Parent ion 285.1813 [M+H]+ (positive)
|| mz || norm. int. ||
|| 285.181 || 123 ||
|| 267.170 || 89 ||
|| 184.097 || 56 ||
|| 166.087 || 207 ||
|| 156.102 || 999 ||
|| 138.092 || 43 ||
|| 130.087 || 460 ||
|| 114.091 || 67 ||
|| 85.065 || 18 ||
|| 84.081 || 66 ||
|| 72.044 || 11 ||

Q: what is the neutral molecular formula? C14H24N2O4. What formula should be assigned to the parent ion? C14H25N2O4+. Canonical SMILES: CC(C)(C)C(=O)NCCC(=O)N1CCCCC1C(=O)O. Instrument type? Bruker timsTOF Pro 2. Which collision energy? 20 eV. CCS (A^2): 168.9.
